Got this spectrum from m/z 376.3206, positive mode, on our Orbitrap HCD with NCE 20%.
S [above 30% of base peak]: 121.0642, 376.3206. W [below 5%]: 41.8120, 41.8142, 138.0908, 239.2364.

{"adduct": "[M+H]+", "formula": "C24H41NO2", "np_class": "Fatty acids > Fatty amides > N-acyl amines", "smiles": "c1ccc(CNC(=O)CCCCCCCCCCCCCCC)cc1OC", "name": "N-(3-Methoxybenzyl)palmitamide", "main_genus": "Lepidium"}
